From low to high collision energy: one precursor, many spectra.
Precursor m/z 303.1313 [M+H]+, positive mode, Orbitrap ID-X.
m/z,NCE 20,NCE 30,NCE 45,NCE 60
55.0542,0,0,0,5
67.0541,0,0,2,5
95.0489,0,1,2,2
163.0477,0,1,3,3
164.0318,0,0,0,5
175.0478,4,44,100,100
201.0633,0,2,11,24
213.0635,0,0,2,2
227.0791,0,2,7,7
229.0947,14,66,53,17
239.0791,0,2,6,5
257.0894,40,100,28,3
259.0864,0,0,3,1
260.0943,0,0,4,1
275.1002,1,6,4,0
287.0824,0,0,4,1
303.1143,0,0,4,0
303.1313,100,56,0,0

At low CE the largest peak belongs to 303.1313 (C14H18F3N2O2+); by high CE, 175.0478 (C7H6F3N2+) is largest.
Formula: C14H17F3N2O2
Smiles: CCOC(=O)C1CCN(c2ccc(C(F)(F)F)cn2)CC1
